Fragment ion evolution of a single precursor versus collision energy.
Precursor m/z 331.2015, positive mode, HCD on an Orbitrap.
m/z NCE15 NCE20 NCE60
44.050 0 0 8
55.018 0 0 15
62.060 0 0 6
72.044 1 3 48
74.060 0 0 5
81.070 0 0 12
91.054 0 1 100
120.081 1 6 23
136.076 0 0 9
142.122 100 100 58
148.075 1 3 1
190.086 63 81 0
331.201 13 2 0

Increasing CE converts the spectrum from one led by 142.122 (C8H16NO+) to one led by 91.054 (C7H7+).
ADDUCT: [M+H]+
FRAGMENTS: 190.086 C11H12NO2+; 142.122 C8H16NO+; 120.081 C8H10N+; 91.054 C7H7+; 81.070 C6H9+; 72.044 C3H6NO+; 55.018 C3H3O+
FORMULA: C19H26N2O3
SMILES: O=C(Cc1ccccc1)NCCC(=O)N1CCOC2CCCCC21
